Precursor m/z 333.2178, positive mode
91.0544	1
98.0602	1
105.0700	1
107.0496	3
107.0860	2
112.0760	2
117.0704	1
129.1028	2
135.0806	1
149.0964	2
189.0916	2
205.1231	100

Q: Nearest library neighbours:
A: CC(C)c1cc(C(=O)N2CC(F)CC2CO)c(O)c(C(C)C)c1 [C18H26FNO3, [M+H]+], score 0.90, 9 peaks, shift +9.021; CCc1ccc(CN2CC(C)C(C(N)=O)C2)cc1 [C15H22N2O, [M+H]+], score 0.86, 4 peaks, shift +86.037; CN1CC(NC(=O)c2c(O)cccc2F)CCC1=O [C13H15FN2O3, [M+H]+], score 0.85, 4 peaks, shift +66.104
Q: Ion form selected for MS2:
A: [M+H]+
Q: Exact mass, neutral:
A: 332.2100
Q: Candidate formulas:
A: C19H28N2O3 (+1.6 ppm), C18H33ClO3 (-3.9 ppm), C13H29N6O2P (+4.7 ppm), C12H25FN8O2 (+6.2 ppm), C15H24N8O (+9.7 ppm); 18 CHNOPSFCl formulas within 10 ppm
Q: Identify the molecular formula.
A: C19H28N2O3
Q: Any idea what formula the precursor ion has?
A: C19H29N2O3+
Q: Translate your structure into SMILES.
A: CC(C)c1cc(C(=O)NC2CCC(=O)N(C)C2)c(O)c(C(C)C)c1
Q: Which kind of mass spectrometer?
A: Bruker timsTOF Pro 2
Q: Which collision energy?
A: 40 eV
Q: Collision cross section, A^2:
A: 193.4
